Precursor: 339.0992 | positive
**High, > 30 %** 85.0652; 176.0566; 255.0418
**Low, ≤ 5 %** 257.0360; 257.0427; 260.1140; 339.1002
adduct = [M+H]+
formula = C13H17F3N2O3S
fragments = 255.0418 C8H10F3N2O2S+, 85.0652 C5H9O+
smiles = O=C(CC(C)C)Nc1cc(C(F)(F)F)ccc1NS(C)(=O)=O
instrument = Bruker timsTOF Pro 2
collision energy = 20 eV
ccs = 173.2
